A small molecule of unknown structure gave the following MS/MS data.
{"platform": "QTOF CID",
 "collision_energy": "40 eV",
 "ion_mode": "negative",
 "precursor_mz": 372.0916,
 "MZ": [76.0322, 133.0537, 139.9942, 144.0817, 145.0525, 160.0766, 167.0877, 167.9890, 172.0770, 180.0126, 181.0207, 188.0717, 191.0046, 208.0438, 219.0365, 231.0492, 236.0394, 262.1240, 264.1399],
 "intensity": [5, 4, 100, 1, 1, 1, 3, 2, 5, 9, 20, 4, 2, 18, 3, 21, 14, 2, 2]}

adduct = [M-H]-
precursor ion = C19H18NO5S-
formula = C19H19NO5S
rdbe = 11
groups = carboxylic acid, amide, benzene ring, pyrrolidine
smiles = O=C(O)C1CCCN1C(=O)c1ccc(S(=O)(=O)Cc2ccccc2)cc1
